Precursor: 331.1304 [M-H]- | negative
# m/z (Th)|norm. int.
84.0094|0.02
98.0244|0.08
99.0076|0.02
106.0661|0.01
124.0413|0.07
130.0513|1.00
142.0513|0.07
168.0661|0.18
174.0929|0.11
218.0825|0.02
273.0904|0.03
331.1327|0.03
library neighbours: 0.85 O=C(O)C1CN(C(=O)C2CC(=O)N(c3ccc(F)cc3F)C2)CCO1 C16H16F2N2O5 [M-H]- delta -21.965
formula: C17H20N2O5
rdbe: 9
name: 4-[1-(4-methylphenyl)-5-oxopyrrolidine-3-carbonyl]morpholine-2-carboxylic acid
smiles: Cc1ccc(N2CC(C(=O)N3CCOC(C(=O)O)C3)CC2=O)cc1
instrument: Bruker timsTOF Pro 2
collision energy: 40 eV
ccs: 187.8
